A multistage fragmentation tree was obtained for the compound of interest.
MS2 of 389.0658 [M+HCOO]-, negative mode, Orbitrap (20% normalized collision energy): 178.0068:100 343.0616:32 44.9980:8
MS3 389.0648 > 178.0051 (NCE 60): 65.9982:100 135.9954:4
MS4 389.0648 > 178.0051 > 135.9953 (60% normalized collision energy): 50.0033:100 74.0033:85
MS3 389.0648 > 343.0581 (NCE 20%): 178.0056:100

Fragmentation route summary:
C17H14ClN4O5- -(CH2O2)-> C16H12ClN4O3-
Formula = C16H13ClN4O3
Smiles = Cn1nc(C(=O)NCc2cc(-c3ccc(Cl)cc3)on2)ccc1=O
